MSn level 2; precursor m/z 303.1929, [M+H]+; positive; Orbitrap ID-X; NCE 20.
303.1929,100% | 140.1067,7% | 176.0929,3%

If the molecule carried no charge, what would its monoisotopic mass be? 302.1855
Formulas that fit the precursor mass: C15H22N6O (+0.4 ppm), C17H25F3O (-0.4 ppm), C15H30N2S2 (+1.9 ppm), C10H22F4N6 (+4.7 ppm); 9 CHNOPSFCl formulas within 5 ppm
Based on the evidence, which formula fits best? C15H22N6O
Assign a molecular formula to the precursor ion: C15H23N6O+
Main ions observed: 176.0929 C8H10N5+; 140.1067 C8H14NO+
Give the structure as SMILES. CC(=O)N(C)C1CCN(c2c(C)c(C)nc3ncnn23)CC1
Identify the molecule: N-(1-{5,6-dimethyl-[1,2,4]triazolo[1,5-a]pyrimidin-7-yl}piperidin-4-yl)-N-methylacetamide
